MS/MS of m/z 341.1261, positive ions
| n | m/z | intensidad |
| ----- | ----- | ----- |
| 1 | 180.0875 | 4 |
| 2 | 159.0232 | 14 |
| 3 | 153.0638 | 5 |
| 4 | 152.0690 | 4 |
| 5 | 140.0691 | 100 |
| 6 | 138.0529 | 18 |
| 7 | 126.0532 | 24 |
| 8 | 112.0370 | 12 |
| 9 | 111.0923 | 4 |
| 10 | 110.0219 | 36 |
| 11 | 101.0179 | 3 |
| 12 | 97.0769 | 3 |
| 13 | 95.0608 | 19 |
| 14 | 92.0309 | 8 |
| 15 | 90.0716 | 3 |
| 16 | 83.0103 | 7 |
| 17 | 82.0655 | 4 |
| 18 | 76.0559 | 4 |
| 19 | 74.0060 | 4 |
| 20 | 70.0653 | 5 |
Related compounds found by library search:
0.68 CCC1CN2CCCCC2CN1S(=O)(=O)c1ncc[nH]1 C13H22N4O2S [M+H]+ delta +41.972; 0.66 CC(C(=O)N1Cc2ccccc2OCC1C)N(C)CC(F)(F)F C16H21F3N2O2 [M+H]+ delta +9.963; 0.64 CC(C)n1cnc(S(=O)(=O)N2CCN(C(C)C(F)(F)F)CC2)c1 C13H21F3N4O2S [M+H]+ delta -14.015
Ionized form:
[M+H]+
Exact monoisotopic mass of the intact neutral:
340.1181
Formula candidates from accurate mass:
C20H15F3N2 (+0.3 ppm), C12H19F3N4O2S (+2.2 ppm), C17H16N4O4 (+4.9 ppm), C15H18F2N4OS (+5.5 ppm); 73 CHNOPSFCl formulas within 10 ppm
Which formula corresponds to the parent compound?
C12H19F3N4O2S
What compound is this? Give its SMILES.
Cc1nc(S(=O)(=O)N2CCCN(CC(F)(F)F)CC2)cn1C
Library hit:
1-[(1,2-dimethyl-1H-imidazol-4-yl)sulfonyl]-4-(2,2,2-trifluoroethyl)-1,4-diazepane
Instrument:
Bruker timsTOF Pro 2
Collision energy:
60 eV
Collision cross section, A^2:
165.3
